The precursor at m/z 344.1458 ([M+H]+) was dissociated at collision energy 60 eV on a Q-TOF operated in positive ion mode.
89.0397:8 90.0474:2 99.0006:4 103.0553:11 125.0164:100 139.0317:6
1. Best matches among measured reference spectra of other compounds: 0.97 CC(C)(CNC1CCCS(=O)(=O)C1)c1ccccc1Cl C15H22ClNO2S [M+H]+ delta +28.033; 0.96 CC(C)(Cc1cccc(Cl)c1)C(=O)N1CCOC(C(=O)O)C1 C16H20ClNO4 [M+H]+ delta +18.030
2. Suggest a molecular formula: C17H26ClNO2S
3. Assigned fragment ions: 125.0164 C7H6Cl+
4. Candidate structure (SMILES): CCC(CC)(CNC1CCCS(=O)(=O)C1)c1ccc(Cl)cc1
